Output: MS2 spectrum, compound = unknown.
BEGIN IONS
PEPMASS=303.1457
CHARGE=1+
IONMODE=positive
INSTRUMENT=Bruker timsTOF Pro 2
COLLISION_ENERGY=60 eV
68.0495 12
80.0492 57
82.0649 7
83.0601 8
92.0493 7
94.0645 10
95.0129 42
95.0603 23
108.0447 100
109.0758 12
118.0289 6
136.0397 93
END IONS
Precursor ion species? [M+H]+. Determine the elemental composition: C15H18N4O3. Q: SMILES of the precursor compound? Cc1nc(O)ccc1C(=O)NC1CCOC1c1cnn(C)c1.
